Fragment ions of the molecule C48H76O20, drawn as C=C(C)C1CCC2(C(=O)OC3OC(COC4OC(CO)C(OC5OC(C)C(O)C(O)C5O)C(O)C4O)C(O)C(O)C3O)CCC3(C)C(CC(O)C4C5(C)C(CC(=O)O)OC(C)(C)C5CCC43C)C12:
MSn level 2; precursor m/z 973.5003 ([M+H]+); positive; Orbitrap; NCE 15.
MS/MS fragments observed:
Tall [30-100%]:
485.325 [C30H45O5+]
Medium [5-30%]:
425.305 439.321 [C29H43O3+] 647.378 [C36H55O10+] 427.284 467.315 [C30H43O4+] 381.278
Short [0-5%]:
665.387 [C36H57O11+] 309.117 [C12H21O9+] 503.332 237.148 [C14H21O3+]
